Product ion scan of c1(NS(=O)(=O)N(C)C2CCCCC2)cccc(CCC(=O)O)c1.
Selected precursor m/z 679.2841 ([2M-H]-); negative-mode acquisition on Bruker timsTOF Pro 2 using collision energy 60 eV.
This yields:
strong (>30%): 146.0612 [C9H8NO-] 162.0561 [C9H8NO2-] 226.0185 [C9H8NO4S-]
medium (5-30%): 79.9577 [O3S-] 118.0659 [C8H8N-]
weak (<5%): 134.0613 [C8H8NO-] 182.0277 [C8H8NO2S-]
